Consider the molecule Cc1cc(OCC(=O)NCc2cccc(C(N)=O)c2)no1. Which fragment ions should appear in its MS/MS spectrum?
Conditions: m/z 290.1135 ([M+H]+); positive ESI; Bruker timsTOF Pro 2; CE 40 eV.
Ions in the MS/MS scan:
m/z (Th);RelativeIntensity;Annotation
134.0608;100;C8H8NO+
118.0419;47;
174.0557;44;C10H8NO2+
146.0613;36;C9H8NO+
106.0658;25;C7H8N+
144.0450;25;C9H6NO+
118.0656;24;C8H8N+
131.0498;23;C9H7O+
91.0548;22;C7H7+
104.0502;20;C7H6N+
90.0470;19;C7H6+
107.0501;18;C7H7O+
103.0549;18;C8H7+
112.0404;18;C5H6NO2+
117.0577;17;C8H7N+
132.0453;16;C8H6NO+
105.0571;15;C7H7N+
119.0493;14;C8H7O+
116.0499;14;C8H6N+
89.0392;13;C7H5+
Collision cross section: 157.7
